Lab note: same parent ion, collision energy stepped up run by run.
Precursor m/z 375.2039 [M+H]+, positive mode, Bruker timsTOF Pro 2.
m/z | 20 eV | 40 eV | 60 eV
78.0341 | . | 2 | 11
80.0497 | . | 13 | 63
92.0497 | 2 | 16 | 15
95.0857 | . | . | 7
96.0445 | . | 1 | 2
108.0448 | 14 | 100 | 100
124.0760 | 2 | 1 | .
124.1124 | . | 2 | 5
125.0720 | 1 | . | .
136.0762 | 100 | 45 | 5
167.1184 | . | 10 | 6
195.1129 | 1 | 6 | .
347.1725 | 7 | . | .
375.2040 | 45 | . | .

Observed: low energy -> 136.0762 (C8H10NO+) base peak; high energy -> 108.0448 (C6H6NO+) base peak.
Assign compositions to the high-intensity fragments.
167.1184 C9H15N2O+, 136.0762 C8H10NO+, 108.0448 C6H6NO+, 92.0497 C6H6N+, 80.0497 C5H6N+, 78.0341 C5H4N+
Candidate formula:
C19H26N4O4
Annotation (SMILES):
CCOc1ncccc1CNC(=O)CN1C(=O)NC2(CCCCC2C)C1=O
